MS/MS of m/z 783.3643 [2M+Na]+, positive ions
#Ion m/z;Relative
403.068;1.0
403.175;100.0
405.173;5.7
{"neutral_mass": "380.1867", "formula": "C20H29ClN2O3", "rdbe": "7", "instrument": "Bruker timsTOF Pro 2", "collision_energy": "60 eV", "ccs": "285.6"}
